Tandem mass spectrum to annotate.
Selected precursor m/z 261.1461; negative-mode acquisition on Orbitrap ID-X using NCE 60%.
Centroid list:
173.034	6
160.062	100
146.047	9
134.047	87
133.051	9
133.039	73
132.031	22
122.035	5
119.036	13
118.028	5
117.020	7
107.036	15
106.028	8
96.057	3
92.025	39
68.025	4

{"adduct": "[M-H]-", "formula": "C12H18N6O", "smiles": "CC(C)(C)NC(=O)C(C)Nc1ncnc2nc[nH]c12"}
